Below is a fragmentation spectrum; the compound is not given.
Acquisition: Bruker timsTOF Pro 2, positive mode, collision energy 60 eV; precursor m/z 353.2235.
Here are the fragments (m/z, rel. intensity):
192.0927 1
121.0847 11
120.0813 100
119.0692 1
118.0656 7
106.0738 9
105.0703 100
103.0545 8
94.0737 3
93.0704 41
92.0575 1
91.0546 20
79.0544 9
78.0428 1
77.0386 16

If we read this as [M+H]+, the neutral should be 353.2235 - 1.0073 = 352.2162 Da.
30 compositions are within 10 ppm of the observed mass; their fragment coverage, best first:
C19H29FN2O3 0.0 ppm, 95%
C22H28N2O2 +3.3 ppm, 95%
C19H32N2O2S -6.3 ppm, 95%
C15H28N8S +1.3 ppm, 92%
C17H29ClN6 +5.7 ppm, 92%
Result: C22H28N2O2 (+3.3 ppm, RDBE 10). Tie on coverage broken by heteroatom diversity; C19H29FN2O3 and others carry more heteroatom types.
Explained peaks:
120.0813 C8H10N+, loss of C14H19NO2
105.0703 C8H9+, loss of C14H20N2O2
93.0704 C7H9+, loss of C15H20N2O2
91.0546 C7H7+, loss of C15H22N2O2; benzyl/tropylium
77.0386 C6H5+, loss of C16H24N2O2; phenyl
Substructures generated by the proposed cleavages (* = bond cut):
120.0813 *Cc1ccccc1CN*
105.0703 *Cc1ccccc1C
93.0704 *c1ccccc1C
91.0546 *c1ccccc1C
Confirmed: Cc1ccccc1CC(=O)NCc1ccccc1CN1CCC(O)CC1 (C22H28N2O2).
